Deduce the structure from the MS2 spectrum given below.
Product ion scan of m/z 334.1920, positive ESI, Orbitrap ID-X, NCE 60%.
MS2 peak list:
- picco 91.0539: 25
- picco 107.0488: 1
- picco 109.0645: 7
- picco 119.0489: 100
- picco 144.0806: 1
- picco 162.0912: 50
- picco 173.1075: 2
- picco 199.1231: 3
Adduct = [M+H]+
Formula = C21H23N3O
Smiles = c1ccc(C(=O)NCCn2nc(C)c(-c3ccccc3)c2C)c(C)c1
